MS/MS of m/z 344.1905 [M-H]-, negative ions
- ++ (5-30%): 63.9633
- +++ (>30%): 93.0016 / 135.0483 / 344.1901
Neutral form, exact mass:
345.1974
Which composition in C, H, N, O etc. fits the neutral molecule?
C17H31NO4S
What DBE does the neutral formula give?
3
2D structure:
CCOC1CC(NC(=O)C(C)S(=O)(=O)C(C)C)C12CCCCC2
Which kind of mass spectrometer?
Bruker timsTOF Pro 2
Energy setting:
20 eV
CCS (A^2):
185.6
